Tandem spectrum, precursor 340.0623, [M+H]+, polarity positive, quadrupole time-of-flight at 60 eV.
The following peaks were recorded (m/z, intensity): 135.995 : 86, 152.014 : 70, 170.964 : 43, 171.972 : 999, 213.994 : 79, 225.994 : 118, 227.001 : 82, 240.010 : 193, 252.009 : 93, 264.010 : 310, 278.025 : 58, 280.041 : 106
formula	C15H15Cl2N3O2
name	methyl 3-(2,5-dichlorophenyl)-5H,6H,7H,8H,9H-[1,2,4]triazolo[4,3-a]azepine-7-carboxylate
smiles	c1(Cl)ccc(Cl)c(-c2nnc3n2CCC(C(=O)OC)CC3)c1
